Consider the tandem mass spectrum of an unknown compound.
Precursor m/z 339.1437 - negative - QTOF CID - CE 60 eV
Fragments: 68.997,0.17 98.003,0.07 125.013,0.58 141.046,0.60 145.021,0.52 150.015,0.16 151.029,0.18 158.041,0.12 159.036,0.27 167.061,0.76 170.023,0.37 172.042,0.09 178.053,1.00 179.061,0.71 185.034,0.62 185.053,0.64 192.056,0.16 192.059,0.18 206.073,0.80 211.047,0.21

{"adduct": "[M-H]-", "neutral_mass": "340.1511", "formula": "C16H19F3N4O", "rdbe": "8", "name": "2-(4-{[5-cyano-2-(trifluoromethyl)phenyl]amino}piperidin-1-yl)-N-methylacetamide", "smiles": "CNC(=O)CN1CCC(Nc2cc(C#N)ccc2C(F)(F)F)CC1"}
